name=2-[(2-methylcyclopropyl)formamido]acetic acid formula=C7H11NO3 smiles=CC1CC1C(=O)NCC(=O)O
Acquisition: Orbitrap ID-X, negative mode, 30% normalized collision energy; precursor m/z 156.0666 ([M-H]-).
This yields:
strong (>30%): 112.077 [C6H10NO-] 156.066 [C7H10NO3-]
medium (5-30%): 41.998 [CNO-] 56.014 [C2H2NO-] 74.024 [C2H4NO2-] 110.061 [C6H8NO-]
weak (<5%): 96.045 [C5H6NO-]
